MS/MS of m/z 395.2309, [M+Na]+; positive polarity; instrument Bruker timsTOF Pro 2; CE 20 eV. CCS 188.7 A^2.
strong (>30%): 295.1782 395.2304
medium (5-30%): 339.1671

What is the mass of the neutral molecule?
372.2413
Based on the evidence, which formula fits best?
C22H32N2O3
Assigned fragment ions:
339.1671 C18H24N2NaO3+; 295.1782 C17H24N2NaO+
Can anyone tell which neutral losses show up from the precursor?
C4H8 (butene) to 339.1671; C5H8O2 (a Boc group, as isobutene + CO2) to 295.1782
SMILES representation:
Cc1ccccc1C1CCCN1C(=O)C1CCN(C(=O)OC(C)(C)C)CC1
Name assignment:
tert-butyl 4-[2-(2-methylphenyl)pyrrolidine-1-carbonyl]piperidine-1-carboxylate
